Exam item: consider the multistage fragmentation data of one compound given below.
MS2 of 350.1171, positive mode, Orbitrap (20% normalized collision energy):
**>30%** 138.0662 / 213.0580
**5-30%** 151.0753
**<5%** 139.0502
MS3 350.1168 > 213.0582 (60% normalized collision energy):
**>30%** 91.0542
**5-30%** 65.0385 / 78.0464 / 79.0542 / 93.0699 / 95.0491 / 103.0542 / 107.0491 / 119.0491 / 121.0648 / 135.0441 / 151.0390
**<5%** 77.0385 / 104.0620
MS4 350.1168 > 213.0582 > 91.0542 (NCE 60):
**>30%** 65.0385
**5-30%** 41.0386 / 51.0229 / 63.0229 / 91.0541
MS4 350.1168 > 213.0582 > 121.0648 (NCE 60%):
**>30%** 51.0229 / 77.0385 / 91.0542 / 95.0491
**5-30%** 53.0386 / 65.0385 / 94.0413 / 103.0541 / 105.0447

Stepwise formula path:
C16H20N3O4S+ -(C6H7N3O)-> C10H13O3S+ -(C3H6O3S)-> C7H7+
Precursor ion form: [M+H]+. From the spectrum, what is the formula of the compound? C16H19N3O4S. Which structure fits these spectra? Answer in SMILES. COc1cc(C(C)NC(=O)c2ccc(C)nn2)ccc1S(C)(=O)=O.
